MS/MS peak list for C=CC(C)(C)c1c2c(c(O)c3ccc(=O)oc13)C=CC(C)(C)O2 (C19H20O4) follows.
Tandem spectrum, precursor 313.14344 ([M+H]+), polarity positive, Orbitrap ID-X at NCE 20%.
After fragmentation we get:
245.08122 3 C14H13O4+
257.08116 19 C15H13O4+
271.09702 12 C16H15O4+
313.14403 100 C19H21O4+
